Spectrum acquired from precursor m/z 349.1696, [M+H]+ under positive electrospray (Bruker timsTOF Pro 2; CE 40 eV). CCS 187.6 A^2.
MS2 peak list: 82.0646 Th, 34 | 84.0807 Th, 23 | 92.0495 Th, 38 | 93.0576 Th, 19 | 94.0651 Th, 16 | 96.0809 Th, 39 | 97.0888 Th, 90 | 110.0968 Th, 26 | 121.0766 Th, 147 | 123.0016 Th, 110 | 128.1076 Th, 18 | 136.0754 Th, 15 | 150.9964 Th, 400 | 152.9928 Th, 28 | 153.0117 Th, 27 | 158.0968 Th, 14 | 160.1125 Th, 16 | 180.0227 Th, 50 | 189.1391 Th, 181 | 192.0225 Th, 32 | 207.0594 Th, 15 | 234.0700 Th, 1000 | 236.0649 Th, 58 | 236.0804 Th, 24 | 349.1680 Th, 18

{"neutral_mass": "348.1620", "formula": "C17H24N4O2S", "smiles": "CC1CN(CC2CCCN2C(=O)c2csc3cncn23)CC(C)O1"}
